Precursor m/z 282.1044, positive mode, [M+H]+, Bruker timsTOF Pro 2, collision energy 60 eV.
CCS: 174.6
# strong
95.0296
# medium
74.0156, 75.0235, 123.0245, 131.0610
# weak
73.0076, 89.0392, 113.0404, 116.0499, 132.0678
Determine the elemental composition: C16H12FN3O
What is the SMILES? O=C(Nc1ccc(-c2cc[nH]n2)cc1)c1cccc(F)c1
